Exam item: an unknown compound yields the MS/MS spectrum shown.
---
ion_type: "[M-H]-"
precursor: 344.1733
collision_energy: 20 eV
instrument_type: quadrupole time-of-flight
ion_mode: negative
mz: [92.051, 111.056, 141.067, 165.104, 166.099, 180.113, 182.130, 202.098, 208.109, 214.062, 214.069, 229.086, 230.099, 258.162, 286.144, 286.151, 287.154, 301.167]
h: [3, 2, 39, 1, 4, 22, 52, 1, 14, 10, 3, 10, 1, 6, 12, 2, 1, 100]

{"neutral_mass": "345.1801", "neutral_losses": "CHNO (isocyanic acid) to 301.167", "formula": "C17H23N5O3", "groups": "amide; urea; benzene ring; pyrazole", "smiles": "Cc1c(NC(=O)C(NC(N)=O)C(C)C)c(=O)n(-c2ccccc2)n1C"}
